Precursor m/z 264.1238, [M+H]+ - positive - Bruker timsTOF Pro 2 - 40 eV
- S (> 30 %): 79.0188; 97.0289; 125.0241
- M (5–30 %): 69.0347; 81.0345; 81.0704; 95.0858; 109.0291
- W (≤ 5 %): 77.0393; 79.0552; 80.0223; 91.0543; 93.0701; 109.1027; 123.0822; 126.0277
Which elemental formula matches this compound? C14H17NO4
So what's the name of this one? 5-{[2-(cyclohex-1-en-1-yl)acetamido]methyl}furan-2-carboxylic acid
Top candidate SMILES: O=C(CC1=CCCCC1)NCc1ccc(C(=O)O)o1
